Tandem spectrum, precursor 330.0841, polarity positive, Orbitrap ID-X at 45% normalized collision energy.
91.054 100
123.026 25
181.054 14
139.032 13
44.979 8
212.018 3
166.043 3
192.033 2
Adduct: [M+H]+
Neutral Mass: 329.0769
Formula: C15H15N5S2
Fragments: 139.032 C6H7N2S+, 123.026 C7H7S+, 91.054 C7H7+, 44.979 CHS+
Groups: thioether, benzene ring, pyrimidine
Name: 4-[3-(benzylsulfanyl)-1H-1,2,4-triazol-1-yl]-6-methyl-2-(methylsulfanyl)pyrimidine
Smiles: CSc1nc(C)cc(-n2cnc(SCc3ccccc3)n2)n1
